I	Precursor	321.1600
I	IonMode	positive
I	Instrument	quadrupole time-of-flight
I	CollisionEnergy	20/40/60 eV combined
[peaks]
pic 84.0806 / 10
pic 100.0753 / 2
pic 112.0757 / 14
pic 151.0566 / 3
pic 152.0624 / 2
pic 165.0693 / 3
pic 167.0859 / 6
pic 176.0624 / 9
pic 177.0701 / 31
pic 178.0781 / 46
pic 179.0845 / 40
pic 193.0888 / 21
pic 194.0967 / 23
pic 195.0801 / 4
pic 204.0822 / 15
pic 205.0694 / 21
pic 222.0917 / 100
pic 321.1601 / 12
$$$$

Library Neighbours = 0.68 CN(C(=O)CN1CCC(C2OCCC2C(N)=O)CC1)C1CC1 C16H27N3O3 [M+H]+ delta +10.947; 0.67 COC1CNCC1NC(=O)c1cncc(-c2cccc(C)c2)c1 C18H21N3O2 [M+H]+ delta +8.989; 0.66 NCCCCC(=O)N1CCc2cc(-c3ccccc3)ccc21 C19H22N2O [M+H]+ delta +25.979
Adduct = [M+H-CH3OH]+
Neutral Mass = 352.1787
Formula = C21H24N2O3
Diagnostic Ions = 84.0806 = tetrahydropyridinium (piperidine type)
Smiles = COC(C(=O)Nc1cccc(CN2CCCCC2=O)c1)c1ccccc1
